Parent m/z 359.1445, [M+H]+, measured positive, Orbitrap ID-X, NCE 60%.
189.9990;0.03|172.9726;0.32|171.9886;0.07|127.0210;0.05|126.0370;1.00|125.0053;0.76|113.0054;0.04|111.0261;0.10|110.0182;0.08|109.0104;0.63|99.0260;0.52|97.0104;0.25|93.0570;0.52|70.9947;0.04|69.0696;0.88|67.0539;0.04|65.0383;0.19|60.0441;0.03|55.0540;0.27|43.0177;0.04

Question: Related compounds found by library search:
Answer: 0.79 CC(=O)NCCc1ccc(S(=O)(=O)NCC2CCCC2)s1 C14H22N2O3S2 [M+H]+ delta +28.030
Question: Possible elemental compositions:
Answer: C17H27O4PS (+1.3 ppm), C16H29ClF2S2 (+1.4 ppm), C16H26N2O3S2 (-3.5 ppm), C14H25F2O6P (+4.3 ppm); 45 CHNOPSFCl formulas within 5 ppm
Question: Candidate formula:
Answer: C16H26N2O3S2
Question: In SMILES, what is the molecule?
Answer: C1CCCCC(NS(=O)(=O)c2ccc(CCNC(C)=O)s2)CC1
